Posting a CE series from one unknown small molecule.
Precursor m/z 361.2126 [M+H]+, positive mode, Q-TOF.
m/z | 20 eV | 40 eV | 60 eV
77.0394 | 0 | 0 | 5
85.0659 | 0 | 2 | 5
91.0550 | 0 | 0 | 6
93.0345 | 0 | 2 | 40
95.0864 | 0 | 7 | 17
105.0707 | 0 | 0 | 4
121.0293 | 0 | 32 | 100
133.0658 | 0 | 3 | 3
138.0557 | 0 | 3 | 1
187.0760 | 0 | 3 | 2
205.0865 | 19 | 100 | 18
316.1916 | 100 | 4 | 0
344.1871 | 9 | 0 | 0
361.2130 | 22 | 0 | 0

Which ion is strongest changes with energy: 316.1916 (C19H26NO3+) at the low end, 121.0293 (C7H5O2+) at the high end.
- Note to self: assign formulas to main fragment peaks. 316.1916 C19H26NO3+; 205.0865 C12H13O3+; 121.0293 C7H5O2+; 95.0864 C7H11+; 93.0345 C6H5O+
- Best-fit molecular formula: C20H28N2O4
- Any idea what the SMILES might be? NC(=O)C1CCC(CNC(=O)c2cccc(OCC3CCCO3)c2)CC1
